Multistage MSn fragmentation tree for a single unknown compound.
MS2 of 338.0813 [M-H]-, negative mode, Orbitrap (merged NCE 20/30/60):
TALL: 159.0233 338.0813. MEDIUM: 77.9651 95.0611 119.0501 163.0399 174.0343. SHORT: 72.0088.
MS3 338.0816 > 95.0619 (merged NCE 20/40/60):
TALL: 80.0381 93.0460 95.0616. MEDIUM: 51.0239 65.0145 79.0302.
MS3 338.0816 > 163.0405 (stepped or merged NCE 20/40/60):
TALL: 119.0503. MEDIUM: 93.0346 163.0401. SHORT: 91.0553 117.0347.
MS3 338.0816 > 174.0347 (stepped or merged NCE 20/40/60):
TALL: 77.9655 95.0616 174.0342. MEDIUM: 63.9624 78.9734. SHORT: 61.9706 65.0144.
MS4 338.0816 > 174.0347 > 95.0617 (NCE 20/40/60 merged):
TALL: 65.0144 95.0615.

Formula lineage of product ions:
C14H16N3O5S- -(C9H9NO5S)-> C5H7N2-
C14H16N3O5S- -(C5H9N3O2S)-> C9H7O3-
{"formula": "C14H17N3O5S", "smiles": "Cc1c(S(=O)(=O)NC(Cc2ccc(O)cc2)C(=O)O)cnn1C"}
